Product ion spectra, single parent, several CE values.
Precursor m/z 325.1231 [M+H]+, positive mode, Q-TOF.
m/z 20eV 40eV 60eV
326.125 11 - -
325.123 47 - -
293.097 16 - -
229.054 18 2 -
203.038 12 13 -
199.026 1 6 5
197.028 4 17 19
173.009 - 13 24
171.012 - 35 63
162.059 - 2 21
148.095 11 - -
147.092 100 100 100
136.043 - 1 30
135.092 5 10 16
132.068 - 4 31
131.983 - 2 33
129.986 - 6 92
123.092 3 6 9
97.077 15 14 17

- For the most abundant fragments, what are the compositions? 293.097 C14H15ClFN4+; 229.054 C10H11ClFN2O+; 203.038 C8H9ClFN2O+; 197.028 C9H7ClFN2+; 171.012 C7H5ClFN2+; 162.059 C9H7FN2+; 136.043 C7H5FN2+; 135.092 C8H11N2+
- Molecular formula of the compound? C15H18ClFN4O
- Structure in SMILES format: COC1CC(c2nc(C)c(C)[nH]2)N(c2ncc(Cl)cc2F)C1
